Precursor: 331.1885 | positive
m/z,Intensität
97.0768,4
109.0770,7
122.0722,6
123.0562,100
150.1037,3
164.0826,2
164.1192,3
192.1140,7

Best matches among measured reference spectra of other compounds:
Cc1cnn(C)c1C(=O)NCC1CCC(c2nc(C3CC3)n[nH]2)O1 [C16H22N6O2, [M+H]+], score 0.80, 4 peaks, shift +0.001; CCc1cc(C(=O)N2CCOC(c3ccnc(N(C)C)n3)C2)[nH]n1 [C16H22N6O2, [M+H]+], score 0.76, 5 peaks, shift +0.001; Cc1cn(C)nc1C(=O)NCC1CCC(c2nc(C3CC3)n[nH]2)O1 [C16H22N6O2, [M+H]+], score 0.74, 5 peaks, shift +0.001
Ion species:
[M+H]+
Formula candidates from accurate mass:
C8H24ClFN10O (+1.6 ppm), C16H22N6O2 (+2.4 ppm), C15H27ClN4O2 (-3.1 ppm), C16H30N2OS2 (+3.8 ppm); 38 CHNOPSFCl formulas within 10 ppm
Q: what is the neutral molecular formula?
C16H22N6O2
Which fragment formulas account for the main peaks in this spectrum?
192.1140 C10H14N3O+; 123.0562 C6H7N2O+; 109.0770 C6H9N2+
Which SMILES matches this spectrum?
n1ccc(C2NC(=O)CCC2NC(=O)c2cc(C)nn2C)n1CC
Instrument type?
Bruker timsTOF Pro 2
Energy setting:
40 eV
CCS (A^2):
185.1
